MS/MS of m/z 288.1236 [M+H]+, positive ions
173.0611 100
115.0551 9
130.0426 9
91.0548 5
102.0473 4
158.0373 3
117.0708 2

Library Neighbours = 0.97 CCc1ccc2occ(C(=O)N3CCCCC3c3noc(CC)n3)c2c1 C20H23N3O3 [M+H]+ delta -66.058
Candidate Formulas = C9H17N7O2S (-0.4 ppm), C16H17NO4 (+2.0 ppm), C6H19Cl2N9 (+7.9 ppm), C16H18ClN3 (-9.1 ppm); 30 CHNOPSFCl formulas within 10 ppm
Formula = C16H17NO4
Rdbe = 9
Smiles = CCc1ccc2occ(C(=O)NC3CC(C)OC3=O)c2c1
Name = 5-ethyl-N-(5-methyl-2-oxooxolan-3-yl)-1-benzofuran-3-carboxamide
Instrument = Bruker timsTOF Pro 2
Collision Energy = stepped 20/40/60 eV
Ccs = 166.0
